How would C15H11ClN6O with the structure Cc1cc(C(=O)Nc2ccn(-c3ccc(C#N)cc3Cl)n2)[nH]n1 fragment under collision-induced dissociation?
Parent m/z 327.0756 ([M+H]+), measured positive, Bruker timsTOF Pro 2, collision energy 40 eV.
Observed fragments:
{(309.066,17), (229.028,2), (219.044,8), (167.048,2), (109.041,100)}
Collision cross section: 178.7
